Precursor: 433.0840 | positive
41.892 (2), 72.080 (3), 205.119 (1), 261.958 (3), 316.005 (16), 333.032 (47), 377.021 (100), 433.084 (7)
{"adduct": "[M+H]+", "neutral_mass": "432.0771", "formula": "C14H21IN6O2", "fragments": "377.021 C10H14IN6O2+; 333.032 C9H14IN6+; 316.005 C9H11IN5+", "groups": "carbamate; pyrazole; pyrimidine", "smiles": "CC(C)(C)OC(=O)NCCCCn1nc(I)c2c(N)ncnc21", "instrument": "Orbitrap ID-X", "collision_energy": "NCE 15%"}
